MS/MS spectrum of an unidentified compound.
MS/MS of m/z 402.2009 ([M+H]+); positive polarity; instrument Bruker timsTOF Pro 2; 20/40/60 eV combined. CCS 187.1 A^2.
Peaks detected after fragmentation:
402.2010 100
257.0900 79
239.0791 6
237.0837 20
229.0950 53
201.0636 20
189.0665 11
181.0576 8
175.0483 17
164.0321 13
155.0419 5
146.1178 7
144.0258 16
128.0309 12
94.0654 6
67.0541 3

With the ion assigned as [M+H]+, the free molecule has mass 402.2009 - 1.0073 = 401.1936.
Elemental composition C19H26F3N3O3 (+2.5 ppm, RDBE 7), picked from 85 formulas within 10 ppm.
Given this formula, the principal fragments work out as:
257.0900 C12H12F3N2O+, loss of C7H15NO2
237.0837 C12H11F2N2O+, loss of C7H16FNO2
229.0950 C11H12F3N2+, loss of C8H15NO3
201.0636 C9H8F3N2+, loss of C10H19NO3
175.0483 C7H6F3N2+, loss of C12H21NO3
Which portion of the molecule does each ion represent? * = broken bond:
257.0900 *C(=O)C1CCCN(c2ncccc2C(F)(F)F)C1
229.0950 *C1CCCN(c2ncccc2C(F)(F)F)C1
With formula C19H26F3N3O3, the structure that explains the spectrum is c1ccnc(N2CCCC(C(=O)N3CCOCC3CCOC)C2)c1C(F)(F)F.
Stereochemical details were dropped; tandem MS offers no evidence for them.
